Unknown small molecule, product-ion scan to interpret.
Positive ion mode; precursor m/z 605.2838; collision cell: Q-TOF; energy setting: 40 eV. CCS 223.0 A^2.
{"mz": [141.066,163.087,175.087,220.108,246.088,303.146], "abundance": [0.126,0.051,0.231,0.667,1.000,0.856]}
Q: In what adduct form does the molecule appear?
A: [2M+H]+
Q: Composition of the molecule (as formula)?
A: C15H18N4O3
Q: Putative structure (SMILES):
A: CN1Cc2c(NCC(=O)NC(=O)NC3CC3)cccc2C1=O
